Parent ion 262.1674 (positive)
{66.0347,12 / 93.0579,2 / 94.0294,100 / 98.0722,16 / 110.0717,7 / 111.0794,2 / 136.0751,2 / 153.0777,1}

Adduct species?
[M+H]+
Anyone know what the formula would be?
C13H19N5O
Note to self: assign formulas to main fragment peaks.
110.0717 C5H8N3+; 98.0722 C4H8N3+; 94.0294 C5H4NO+; 66.0347 C4H4N+
Groups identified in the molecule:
amide
Structure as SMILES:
Cc1nnc(CNC(=O)c2cccn2C(C)C)n1C
Instrument:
Bruker timsTOF Pro 2
Energy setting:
60 eV
Collision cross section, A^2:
167.2
